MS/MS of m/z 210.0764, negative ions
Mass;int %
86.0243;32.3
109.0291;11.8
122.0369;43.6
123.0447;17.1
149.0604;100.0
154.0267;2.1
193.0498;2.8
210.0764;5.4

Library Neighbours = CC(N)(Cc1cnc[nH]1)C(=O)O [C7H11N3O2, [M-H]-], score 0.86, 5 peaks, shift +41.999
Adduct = [M-H]-
Neutral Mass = 211.0845
Formula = C10H13NO4
Fragments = 149.0604 C9H9O2-; 123.0447 C7H7O2-; 122.0369 C7H6O2-; 109.0291 C6H5O2-; 86.0243 C3H4NO2-
Class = Phenylpropanoids and polyketides > Phenylpropanoic acids
Smiles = CC(N)(Cc1ccc(O)c(O)c1)C(=O)O
Name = methyldopa
Instrument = Orbitrap ID-X
Collision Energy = NCE 30
